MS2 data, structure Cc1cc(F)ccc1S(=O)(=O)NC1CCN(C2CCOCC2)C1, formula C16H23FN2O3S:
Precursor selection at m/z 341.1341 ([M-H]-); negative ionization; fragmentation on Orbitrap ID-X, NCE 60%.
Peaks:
63.9618 1.00 [O2S-]; 64.9696 0.39 [HO2S-]; 109.0452 0.22; 124.0560 0.28; 173.0069 0.58; 188.0177 0.77; 214.0333 0.23; 341.1326 0.29 [C16H22FN2O3S-]
